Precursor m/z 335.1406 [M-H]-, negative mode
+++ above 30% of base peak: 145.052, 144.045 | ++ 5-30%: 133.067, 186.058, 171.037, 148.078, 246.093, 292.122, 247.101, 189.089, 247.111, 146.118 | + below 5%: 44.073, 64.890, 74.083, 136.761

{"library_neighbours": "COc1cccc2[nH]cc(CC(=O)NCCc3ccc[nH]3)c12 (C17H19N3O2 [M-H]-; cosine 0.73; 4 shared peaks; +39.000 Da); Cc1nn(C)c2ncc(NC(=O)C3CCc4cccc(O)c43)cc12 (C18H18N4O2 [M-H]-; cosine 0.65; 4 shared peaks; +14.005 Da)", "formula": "C20H20N2O3", "fragments": "186.058 C11H8NO2-, 148.078 C9H10NO-, 145.052 C9H7NO-, 144.045 C9H6NO-, 133.067 C9H9O-", "smiles": "COc1ccc2[nH]cc(CC(=O)NC3c4ccccc4CC3O)c2c1", "name": "N-(2-hydroxy-2,3-dihydro-1H-inden-1-yl)-2-(5-methoxy-1H-indol-3-yl)acetamide", "instrument": "Bruker timsTOF Pro 2", "collision_energy": "40 eV", "ccs": "191.4"}
